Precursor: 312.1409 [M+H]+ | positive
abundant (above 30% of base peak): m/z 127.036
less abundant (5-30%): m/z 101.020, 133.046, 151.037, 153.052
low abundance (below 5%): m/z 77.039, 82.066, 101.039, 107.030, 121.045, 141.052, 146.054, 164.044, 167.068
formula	C16H19F2NO3
fragments	153.052 C9H7F2+, 151.037 C8H7O3+, 127.036 C7H5F2+, 107.030 C7H4F+
rdbe	7
smiles	O=C(N1CCC(Cc2cc(F)ccc2F)CC1)C1(O)COC1
instrument	Bruker timsTOF Pro 2
collision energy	60 eV
ccs	174.3
